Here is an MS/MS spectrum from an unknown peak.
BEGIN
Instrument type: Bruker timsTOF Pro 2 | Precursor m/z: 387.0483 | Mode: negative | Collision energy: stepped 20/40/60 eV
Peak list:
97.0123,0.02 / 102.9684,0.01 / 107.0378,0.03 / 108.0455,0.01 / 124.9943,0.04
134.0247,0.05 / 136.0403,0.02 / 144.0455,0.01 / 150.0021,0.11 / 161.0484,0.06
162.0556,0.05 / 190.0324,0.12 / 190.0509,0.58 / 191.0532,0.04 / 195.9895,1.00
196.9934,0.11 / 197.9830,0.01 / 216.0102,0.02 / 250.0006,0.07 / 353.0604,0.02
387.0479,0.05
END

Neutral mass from [M-H]-: 387.0483 + 1.0073 = 388.0556 Da.
Formula: C18H16N2O4S2, +1.1 ppm, RDBE 12 (one of 219 candidates at 10 ppm).
Breaking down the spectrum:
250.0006 C11H8NO2S2-, loss of C7H7NO2
195.9895 C8H6NOS2-, loss of C10H9NO3
190.0509 C10H8NO3-, loss of C8H7NOS2
190.0324 C10H8NOS-, loss of C8H7NO3S
162.0556 C9H8NO2-, loss of C9H7NO2S2
150.0021 C7H4NOS-, loss of C11H11NO3S
134.0247 C7H4NO2-, loss of C11H11NO2S2
Which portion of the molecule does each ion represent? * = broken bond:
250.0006 *C(=O)CCSCc1csc(-c2ccco2)n1
195.9895 *SCc1csc(-c2ccco2)n1
190.0509 *CCC(=O)Nc1ccc2c(c1)OCO2
150.0021 *c1csc(-c2ccco2)n1
Answer: N-(1,3-dioxaindan-5-yl)-3-({[2-(furan-2-yl)-1,3-thiazol-4-yl]methyl}sulfanyl)propanamide; C18H16N2O4S2; c1coc(-c2nc(CSCCC(=O)Nc3ccc4c(c3)OCO4)cs2)c1
